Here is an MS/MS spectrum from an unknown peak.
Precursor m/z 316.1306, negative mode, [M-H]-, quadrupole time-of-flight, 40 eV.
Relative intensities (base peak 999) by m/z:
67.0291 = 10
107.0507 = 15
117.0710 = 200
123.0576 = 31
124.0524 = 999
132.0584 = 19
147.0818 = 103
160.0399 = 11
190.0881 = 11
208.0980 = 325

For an [M-H]- ion, the uncharged species has mass 316.1306 + 1.0073 = 317.1379 Da.
Formula: C16H19N3O4, +1.0 ppm, RDBE 9 (one of 41 candidates at 10 ppm).
With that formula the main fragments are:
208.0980 C11H14NO3-, loss of C5H4N2O
147.0818 C10H11O-, loss of C6H7N3O3
124.0524 C5H6N3O-, loss of C11H12O3
117.0710 C9H9-, loss of C7H9N3O4
For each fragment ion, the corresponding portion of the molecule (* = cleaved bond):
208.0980 *NC(C)(CC(=O)O)c1cccc(OC)c1
147.0818 *CC(*)(C)c1cccc(OC)c1
124.0524 *NC(=O)Cn1cccn1
Matched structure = 3-(3-methoxyphenyl)-3-[2-(1H-pyrazol-1-yl)acetamido]butanoic acid, C16H19N3O4, COc1cccc(C(C)(CC(=O)O)NC(=O)Cn2cccn2)c1
